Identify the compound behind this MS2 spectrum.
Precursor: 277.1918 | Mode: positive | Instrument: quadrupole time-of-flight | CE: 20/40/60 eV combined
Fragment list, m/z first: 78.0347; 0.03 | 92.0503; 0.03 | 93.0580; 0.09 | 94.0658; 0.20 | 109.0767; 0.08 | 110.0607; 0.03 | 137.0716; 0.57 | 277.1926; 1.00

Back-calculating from [M+H]+, 277.1918 - 1.0073 yields a neutral mass of 276.1845 Da.
Formula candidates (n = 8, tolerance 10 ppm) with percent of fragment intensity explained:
C9H24N8S +0.2 ppm, 36%
C16H24N2O2 +2.7 ppm, 100%
C14H29O3P -3.3 ppm, 0%
C9H21FN8O +8.3 ppm, 39%
The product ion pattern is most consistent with C16H24N2O2 (mass error +2.7 ppm, RDBE 6).
Identify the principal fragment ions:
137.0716 C7H9N2O+, loss of C9H16O
109.0767 C6H9N2+, loss of C10H16O2
94.0658 C6H8N+, loss of C10H17NO2
93.0580 C6H7N+, loss of C10H18NO2
78.0347 C5H4N+, loss of C11H21NO2
For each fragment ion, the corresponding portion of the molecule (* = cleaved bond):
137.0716 *NC(=O)c1ccnc(C)c1
94.0658 *c1ccnc(C)c1
93.0580 *c1ccnc(C)c1
78.0347 *c1ccnc(*)c1
Here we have N-(1-cyclohexyl-3-hydroxypropyl)-2-methylpyridine-4-carboxamide, C16H24N2O2, whose SMILES is Cc1cc(C(=O)NC(CCO)C2CCCCC2)ccn1.
